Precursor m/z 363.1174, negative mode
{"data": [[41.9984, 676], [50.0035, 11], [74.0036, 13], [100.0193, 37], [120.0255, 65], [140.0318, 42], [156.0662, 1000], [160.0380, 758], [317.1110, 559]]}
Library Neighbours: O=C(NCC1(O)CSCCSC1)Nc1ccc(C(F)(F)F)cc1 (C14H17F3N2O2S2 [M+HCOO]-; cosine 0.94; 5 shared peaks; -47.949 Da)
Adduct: [M+HCOO]-
Formula: C14H17F3N2O3
Smiles: O=C(NCC1(O)CCOCC1)Nc1ccccc1C(F)(F)F
Instrument: Orbitrap ID-X, MSn scans merged into one pseudo-MS2
Collision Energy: stepped or merged NCE 15/20/40/60
